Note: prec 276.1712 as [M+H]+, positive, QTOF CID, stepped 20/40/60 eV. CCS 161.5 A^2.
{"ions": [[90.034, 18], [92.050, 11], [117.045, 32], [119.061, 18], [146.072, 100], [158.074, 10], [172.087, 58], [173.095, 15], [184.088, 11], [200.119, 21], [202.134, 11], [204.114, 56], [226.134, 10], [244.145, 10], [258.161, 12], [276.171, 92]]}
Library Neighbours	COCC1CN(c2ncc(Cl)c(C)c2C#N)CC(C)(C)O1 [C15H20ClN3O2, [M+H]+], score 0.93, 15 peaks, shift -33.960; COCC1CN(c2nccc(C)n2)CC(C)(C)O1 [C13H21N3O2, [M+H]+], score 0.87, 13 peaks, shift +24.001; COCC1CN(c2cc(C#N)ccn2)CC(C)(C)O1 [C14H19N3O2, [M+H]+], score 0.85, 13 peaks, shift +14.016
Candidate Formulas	C8H21N9S (-0.5 ppm), C15H21N3O2 (+2.0 ppm), C10H22ClN7 (+5.1 ppm), C10H21F4N3O (+6.7 ppm); 8 CHNOPSFCl formulas within 10 ppm
Formula	C15H21N3O2
Smiles	C1N(c2nc(C)ccc2C#N)CC(COC)OC1(C)C
Name	2-[6-(methoxymethyl)-2,2-dimethylmorpholin-4-yl]-6-methylpyridine-3-carbonitrile
